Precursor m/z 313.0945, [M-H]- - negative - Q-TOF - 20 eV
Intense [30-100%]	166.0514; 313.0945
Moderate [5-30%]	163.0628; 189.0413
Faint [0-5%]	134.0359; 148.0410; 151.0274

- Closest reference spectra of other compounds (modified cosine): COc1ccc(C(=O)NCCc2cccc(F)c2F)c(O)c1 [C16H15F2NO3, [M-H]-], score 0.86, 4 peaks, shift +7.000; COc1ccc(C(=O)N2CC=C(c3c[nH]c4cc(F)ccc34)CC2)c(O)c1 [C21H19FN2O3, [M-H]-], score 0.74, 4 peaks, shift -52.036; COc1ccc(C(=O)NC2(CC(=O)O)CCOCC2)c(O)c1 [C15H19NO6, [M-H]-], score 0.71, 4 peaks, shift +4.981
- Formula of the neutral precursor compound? C15H14N4O4
- MS2 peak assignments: 189.0413 C8H5N4O2-; 166.0514 C8H8NO3-; 163.0628 C7H7N4O-; 134.0359 C6H4N3O-
- Functional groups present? amide, phenol, methoxy, benzene ring, furan
- Proposed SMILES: COc1ccc(C(=O)NCc2nc(-c3ccco3)n[nH]2)c(O)c1
